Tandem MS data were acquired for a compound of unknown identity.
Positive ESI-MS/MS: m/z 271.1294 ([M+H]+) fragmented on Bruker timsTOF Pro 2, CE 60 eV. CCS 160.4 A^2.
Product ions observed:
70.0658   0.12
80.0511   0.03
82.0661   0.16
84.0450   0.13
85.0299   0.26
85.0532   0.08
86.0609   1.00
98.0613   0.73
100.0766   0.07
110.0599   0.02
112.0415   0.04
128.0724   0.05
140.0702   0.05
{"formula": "C12H18N2O5", "smiles": "CN1CC(C(=O)N2CCOC(CC(=O)O)C2)CC1=O", "name": "2-[4-(1-methyl-5-oxopyrrolidine-3-carbonyl)morpholin-2-yl]acetic acid"}
